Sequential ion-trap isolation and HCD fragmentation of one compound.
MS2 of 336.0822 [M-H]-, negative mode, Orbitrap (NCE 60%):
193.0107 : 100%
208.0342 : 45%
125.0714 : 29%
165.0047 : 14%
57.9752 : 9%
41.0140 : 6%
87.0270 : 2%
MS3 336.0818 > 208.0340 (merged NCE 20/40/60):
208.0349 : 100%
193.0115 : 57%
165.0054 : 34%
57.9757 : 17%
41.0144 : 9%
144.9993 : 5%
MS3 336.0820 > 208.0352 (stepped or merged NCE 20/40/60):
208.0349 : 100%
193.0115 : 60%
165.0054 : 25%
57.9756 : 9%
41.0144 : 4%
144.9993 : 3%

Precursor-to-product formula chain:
C15H15FN3O3S- -(C6H8O3)-> C9H7FN3S-
C15H15FN3O3S- -(C6H8O3)-> C9H7FN3S-
FORMULA	C15H16FN3O3S
SMILES	O=C(O)CSc1nnc(-c2ccc(F)cc2)n1CC1CCCO1
